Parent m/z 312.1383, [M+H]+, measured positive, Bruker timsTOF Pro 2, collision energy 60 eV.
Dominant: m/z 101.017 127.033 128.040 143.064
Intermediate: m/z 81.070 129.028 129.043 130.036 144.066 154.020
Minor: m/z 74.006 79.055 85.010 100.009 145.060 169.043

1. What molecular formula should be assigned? C14H21N3O3S
2. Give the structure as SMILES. CC(C)c1cnc(NC(=O)NC2CCC(C(=O)O)CC2)s1
3. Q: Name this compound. 4-({[5-(propan-2-yl)-1,3-thiazol-2-yl]carbamoyl}amino)cyclohexane-1-carboxylic acid
